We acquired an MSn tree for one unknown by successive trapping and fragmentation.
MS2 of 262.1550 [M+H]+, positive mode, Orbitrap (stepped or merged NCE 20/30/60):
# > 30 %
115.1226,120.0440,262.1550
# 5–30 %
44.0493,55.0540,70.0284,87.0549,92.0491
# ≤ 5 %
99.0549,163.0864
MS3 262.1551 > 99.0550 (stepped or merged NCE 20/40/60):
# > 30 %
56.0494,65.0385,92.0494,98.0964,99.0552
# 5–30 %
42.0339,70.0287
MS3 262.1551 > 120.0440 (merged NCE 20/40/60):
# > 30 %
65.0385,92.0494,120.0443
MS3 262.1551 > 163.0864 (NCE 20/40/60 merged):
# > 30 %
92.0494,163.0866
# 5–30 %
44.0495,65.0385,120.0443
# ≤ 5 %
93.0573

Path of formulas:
C14H20N3O2+ -(C10H13NO)-> C4H7N2O+
C14H20N3O2+ -(C7H14N2O)-> C7H6NO+
C14H20N3O2+ -(C5H9NO)-> C9H11N2O+
Elemental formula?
C14H19N3O2
Deduced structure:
CCCC1C(=O)NCCN1C(=O)Cc1ccncc1
